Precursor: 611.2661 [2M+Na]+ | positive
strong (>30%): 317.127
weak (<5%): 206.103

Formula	C15H19FN2O3
Fragments	317.127 C15H19FN2NaO3+
Groups	amide; benzene ring; pyrrolidine; aryl fluoride
Name	2-(3-fluorophenoxy)-N-[2-oxo-2-(pyrrolidin-1-yl)ethyl]propanamide
Smiles	N1(C(=O)CNC(=O)C(C)Oc2cccc(F)c2)CCCC1
Instrument	Bruker timsTOF Pro 2
Collision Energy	40 eV
Ccs	242.0
